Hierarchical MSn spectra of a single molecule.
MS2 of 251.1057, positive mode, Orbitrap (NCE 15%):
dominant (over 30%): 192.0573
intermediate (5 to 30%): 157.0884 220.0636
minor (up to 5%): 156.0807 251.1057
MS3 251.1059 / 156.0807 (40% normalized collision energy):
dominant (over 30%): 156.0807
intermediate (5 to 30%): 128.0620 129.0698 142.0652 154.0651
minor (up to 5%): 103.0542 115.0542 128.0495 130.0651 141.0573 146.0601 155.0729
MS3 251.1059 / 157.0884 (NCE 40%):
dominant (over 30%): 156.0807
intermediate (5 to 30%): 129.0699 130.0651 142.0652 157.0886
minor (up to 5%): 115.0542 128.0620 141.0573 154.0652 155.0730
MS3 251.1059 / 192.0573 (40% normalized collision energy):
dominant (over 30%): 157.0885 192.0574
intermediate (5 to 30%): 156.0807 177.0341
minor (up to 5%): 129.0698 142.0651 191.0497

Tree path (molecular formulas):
C12H16ClN4+, minus CH5N3 gives C11H11ClN+
1. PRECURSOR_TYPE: [M+H]+
2. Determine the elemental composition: C12H15ClN4
3. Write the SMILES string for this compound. CNC(C)c1cn(-c2ccc(Cl)cc2C)nn1
4. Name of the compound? {1-[1-(4-chloro-2-methylphenyl)-1H-1,2,3-triazol-4-yl]ethyl}(methyl)amine
